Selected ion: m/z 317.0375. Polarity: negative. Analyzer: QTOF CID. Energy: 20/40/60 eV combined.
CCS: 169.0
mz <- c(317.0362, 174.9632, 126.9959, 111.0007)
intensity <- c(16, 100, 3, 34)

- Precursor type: [M-H]-
- Candidate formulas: C20H11ClO2 (+0.1 ppm), C12H13Cl2FN4O (-0.8 ppm), C12H15ClN2O4S (+2.1 ppm), C11H4F2N8O2 (+7.1 ppm); 89 CHNOPSFCl formulas within 10 ppm
- MolecularFormula: C12H15ClN2O4S
- Lost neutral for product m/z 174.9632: C6H10N2O2
- Best-matching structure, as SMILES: O=C(NC1CC1)C(CO)NS(=O)(=O)c1ccc(Cl)cc1
